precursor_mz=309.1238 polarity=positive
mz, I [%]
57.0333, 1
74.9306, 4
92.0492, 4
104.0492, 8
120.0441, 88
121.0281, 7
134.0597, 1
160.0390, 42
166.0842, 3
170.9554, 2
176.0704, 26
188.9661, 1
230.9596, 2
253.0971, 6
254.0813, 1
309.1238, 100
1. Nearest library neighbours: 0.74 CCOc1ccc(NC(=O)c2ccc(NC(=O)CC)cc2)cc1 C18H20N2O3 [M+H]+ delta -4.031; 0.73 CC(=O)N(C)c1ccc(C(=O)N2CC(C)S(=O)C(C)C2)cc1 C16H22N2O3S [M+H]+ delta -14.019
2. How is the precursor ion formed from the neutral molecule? [M+H]+
3. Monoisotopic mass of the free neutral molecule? 308.1161
4. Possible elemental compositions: C11H16N8OS (-0.8 ppm), C9H18FN6O3P (+1.0 ppm), C18H16N2O3 (+1.4 ppm); 24 CHNOPSFCl formulas within 5 ppm
5. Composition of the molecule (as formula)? C18H16N2O3
6. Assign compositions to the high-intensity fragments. 160.0390 C9H6NO2+, 120.0441 C7H6NO+, 104.0492 C7H6N+
7. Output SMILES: CCC(=O)Nc1ccc(-c2nc3c(C)cccc3c(=O)o2)cc1
8. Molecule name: N-[4-(8-methyl-4-oxo-4H-3,1-benzoxazin-2-yl)phenyl]propanamide
9. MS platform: Orbitrap ID-X
10. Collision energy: NCE 20/45/60 merged
